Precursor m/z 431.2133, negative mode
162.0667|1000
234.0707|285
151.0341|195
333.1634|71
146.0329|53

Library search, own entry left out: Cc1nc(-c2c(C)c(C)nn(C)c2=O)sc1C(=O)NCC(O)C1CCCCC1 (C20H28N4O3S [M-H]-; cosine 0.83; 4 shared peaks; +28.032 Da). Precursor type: [M-H]-. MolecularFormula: C22H32N4O3S. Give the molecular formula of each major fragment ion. 234.0707 C11H12N3OS-, 151.0341 C7H7N2S-. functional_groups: amide; thiazole. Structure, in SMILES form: Cc1nc(-c2c(C)c(C)nn(C)c2=O)sc1C(=O)NCC1CCCOC1C(C)(C)C. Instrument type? Bruker timsTOF Pro 2. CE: 60 eV. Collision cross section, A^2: 218.6.
